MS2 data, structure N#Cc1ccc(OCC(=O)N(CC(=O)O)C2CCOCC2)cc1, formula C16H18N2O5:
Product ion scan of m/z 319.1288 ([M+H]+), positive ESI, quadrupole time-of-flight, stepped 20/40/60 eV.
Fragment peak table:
(189.067 : 100) = C10H9N2O2+
(235.072 : 80) = C11H11N2O4+
(102.035 : 75) = C7H4N+
(132.045 : 54) = C8H6NO+
(85.066 : 41) = C5H9O+
(217.061 : 33) = C11H9N2O3+
(104.050 : 19) = C7H6N+
(120.046 : 12) = C7H6NO+
(130.039 : 12)
(319.131 : 12) = C16H19N2O5+
(77.039 : 10) = C6H5+
(88.040 : 7) = C3H6NO2+
(161.071 : 6) = C9H9N2O+
(274.118 : 6)
(201.066 : 5) = C11H9N2O2+
(67.056 : 5) = C5H7+
(83.049 : 5) = C5H7O+
(160.096 : 3) = C7H14NO3+
(114.091 : 3) = C6H12NO+
(171.055 : 2) = C10H7N2O+
CCS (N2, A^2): 180.8
